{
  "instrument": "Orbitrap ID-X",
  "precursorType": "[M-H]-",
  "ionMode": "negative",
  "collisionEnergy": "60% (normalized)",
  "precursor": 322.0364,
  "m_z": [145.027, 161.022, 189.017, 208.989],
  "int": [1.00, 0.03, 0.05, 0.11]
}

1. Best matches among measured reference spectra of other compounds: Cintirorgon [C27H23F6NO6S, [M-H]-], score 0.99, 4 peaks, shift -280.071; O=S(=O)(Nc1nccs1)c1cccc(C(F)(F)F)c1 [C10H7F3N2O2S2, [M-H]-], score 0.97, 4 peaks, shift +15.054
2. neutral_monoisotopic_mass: 323.0439
3. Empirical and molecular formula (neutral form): C12H12F3NO4S
4. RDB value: 6
5. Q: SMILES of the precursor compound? O=C(O)C1CCCN1S(=O)(=O)c1cccc(C(F)(F)F)c1
6. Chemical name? 1-[3-(trifluoromethyl)benzenesulfonyl]pyrrolidine-2-carboxylic acid
